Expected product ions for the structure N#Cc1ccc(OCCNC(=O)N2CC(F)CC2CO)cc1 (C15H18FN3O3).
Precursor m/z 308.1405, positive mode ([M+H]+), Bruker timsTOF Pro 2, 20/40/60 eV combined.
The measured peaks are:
idx, Peak m/z, Height, label
1, 308.141, 25, C15H19FN3O3+
2, 290.130, 3, C15H17FN3O2+
3, 189.105, 3, C8H14FN2O2+
4, 163.087, 13, C6H12FN2O2+
5, 146.062, 29, C6H9FNO2+
6, 120.083, 100, C5H11FNO+
7, 118.066, 3, C5H9FNO+
8, 102.072, 67, C5H9FN+
9, 100.076, 6, C5H10NO+
10, 82.065, 34, C5H8N+
11, 80.050, 5, 
12, 67.042, 4, C4H5N+
CCS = 177.0
